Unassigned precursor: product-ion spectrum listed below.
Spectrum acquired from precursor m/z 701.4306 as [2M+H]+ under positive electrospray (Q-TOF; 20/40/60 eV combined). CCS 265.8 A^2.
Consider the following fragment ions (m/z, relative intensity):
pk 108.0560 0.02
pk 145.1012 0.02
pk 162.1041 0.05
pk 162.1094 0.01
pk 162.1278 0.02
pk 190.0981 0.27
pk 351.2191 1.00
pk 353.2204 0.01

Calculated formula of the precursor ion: C42H53N8O2+. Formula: C21H26N4O. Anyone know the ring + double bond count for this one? 11. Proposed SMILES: C1(c2ccccc2)CC(C)CN1C(=O)C1CCN(c2cnccn2)CC1. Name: 2-[4-(4-methyl-2-phenylpyrrolidine-1-carbonyl)piperidin-1-yl]pyrazine.
